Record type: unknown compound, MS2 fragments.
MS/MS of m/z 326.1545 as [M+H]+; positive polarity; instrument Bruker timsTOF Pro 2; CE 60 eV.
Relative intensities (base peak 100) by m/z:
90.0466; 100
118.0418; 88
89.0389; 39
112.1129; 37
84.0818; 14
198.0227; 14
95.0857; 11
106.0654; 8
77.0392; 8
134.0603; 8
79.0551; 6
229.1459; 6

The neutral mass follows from [M+H]+ as 326.1545 - 1.0073 = 325.1472 Da.
Accurate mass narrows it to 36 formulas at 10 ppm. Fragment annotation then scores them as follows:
C15H21ClFN5 +0.8 ppm, 100%
C15H23N3O3S +3.7 ppm, 100%
C16H16FN7 +6.5 ppm, 100%
C15H23N3O3S and C16H16FN7 explain the fragments about equally well. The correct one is C15H23N3O3S (+3.7 ppm, RDBE 6).
Top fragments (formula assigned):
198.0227 C8H8NO3S+, loss of C7H16N2
134.0603 C8H8NO+, loss of C7H16N2O2S
112.1129 C7H14N+, loss of C8H10N2O3S
106.0654 C7H8N+, loss of C8H16N2O3S
95.0857 C7H11+, loss of C8H13N3O3S
90.0466 C7H6+, loss of C8H18N3O3S
89.0389 C7H5+, loss of C8H19N3O3S
84.0818 C5H10N+, loss of C10H14N2O3S; tetrahydropyridinium (piperidine type)
77.0392 C6H5+, loss of C9H19N3O3S; phenyl
For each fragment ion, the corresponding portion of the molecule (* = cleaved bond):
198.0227 *C(=O)c1cccc(CS(N)(=O)=O)c1
90.0466 *Cc1cccc(*)c1
89.0389 *Cc1cccc(*)c1
77.0392 *c1cccc(*)c1
ID: CC(N)C1CCCCN1C(=O)c1cccc(CS(N)(=O)=O)c1  FORMULA: C15H23N3O3S
